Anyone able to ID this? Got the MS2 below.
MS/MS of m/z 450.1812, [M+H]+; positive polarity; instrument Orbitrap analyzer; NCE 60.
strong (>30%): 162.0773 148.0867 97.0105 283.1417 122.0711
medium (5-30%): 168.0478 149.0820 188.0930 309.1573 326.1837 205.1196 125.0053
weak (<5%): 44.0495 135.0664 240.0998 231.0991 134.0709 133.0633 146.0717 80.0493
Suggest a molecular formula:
C21H23N9OS
Please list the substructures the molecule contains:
amide, aniline nitrogen, piperazine, thiophene, pyrazole, pyrimidine
Please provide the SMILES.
O=C(Cc1cccs1)NCCn1ncc2c(N3CCN(c4ncccn4)CC3)ncnc21
